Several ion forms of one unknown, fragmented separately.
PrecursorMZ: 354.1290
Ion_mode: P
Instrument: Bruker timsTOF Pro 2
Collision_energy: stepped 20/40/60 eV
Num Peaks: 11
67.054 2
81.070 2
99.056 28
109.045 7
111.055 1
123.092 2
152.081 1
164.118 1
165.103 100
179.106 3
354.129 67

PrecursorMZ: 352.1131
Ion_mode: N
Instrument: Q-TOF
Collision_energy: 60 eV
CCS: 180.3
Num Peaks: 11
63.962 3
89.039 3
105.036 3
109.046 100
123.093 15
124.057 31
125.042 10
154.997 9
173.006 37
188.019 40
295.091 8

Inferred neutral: 353.1217 from 354.1290 as [M+H]+; 353.1204 from 352.1131 as [M-H]-
Which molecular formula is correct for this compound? C16H20FN3O3S
Peak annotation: from the [M-H]- precursor, 188.019 C7H7FNO2S-; 154.997 C7H4FOS-; 109.046 C7H6F-; 89.039 C7H5-
Any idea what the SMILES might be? Cc1nnc(CC2CCC(NS(=O)(=O)c3cc(F)ccc3C)C2)o1
